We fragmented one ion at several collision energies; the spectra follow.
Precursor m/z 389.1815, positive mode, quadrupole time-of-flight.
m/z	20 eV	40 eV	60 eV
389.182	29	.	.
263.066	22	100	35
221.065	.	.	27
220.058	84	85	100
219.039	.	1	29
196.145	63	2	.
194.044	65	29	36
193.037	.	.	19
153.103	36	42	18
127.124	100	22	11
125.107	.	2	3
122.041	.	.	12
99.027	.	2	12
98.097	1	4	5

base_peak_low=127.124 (C7H15N2+); base_peak_high=220.058 (C12H11FNS+)
Adduct: [M+H]+. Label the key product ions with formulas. 263.066 C13H12FN2OS+, 220.058 C12H11FNS+, 219.039 C11H8FN2S+, 196.145 C10H18N3O+, 194.044 C10H9FNS+, 153.103 C8H13N2O+, 127.124 C7H15N2+. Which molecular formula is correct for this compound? C20H25FN4OS. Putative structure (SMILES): Cc1nc(-c2ccc(F)cc2)sc1C(C)NC(=O)N1CCN(C2CC2)CC1.
